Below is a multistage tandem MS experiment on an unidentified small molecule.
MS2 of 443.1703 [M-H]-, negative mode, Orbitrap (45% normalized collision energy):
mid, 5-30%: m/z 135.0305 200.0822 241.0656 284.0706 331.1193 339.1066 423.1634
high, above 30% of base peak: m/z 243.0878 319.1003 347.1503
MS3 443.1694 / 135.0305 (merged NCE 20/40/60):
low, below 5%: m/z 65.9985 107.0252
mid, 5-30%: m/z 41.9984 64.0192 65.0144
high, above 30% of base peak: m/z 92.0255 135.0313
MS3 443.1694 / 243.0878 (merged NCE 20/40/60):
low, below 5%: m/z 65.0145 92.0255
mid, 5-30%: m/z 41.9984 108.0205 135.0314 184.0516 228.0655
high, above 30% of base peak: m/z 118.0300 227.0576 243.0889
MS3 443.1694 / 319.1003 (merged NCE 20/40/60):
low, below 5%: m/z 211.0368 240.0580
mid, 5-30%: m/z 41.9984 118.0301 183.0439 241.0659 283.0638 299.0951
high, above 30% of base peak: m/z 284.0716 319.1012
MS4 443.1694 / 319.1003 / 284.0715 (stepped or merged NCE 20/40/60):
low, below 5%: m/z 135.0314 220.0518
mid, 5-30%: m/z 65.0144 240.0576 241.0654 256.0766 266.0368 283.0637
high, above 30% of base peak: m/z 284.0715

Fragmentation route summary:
C23H22F3N4O2-, minus C18H19F3O gives C5H3N4O-
C23H22F3N4O2-, minus C11H11F3 gives C12H11N4O2-
{"formula": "C23H23F3N4O2", "smiles": "c1(C(=O)NCCc2ccccc2)cnn2c1NC(c1ccc(OC)cc1)CC2C(F)(F)F"}
